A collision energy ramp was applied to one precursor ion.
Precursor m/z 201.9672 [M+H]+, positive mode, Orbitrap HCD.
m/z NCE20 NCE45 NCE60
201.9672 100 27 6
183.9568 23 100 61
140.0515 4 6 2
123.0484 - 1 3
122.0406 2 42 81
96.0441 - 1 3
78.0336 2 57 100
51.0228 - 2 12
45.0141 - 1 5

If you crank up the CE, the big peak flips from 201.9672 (C5H6BBrNO2+) to 78.0336 (C5H4N+).
1. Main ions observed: 183.9568 C5H4BBrNO+; 122.0406 C5H5BNO2+; 78.0336 C5H4N+
2. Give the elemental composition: C5H5BBrNO2
3. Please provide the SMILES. OB(O)c1ccc(Br)nc1
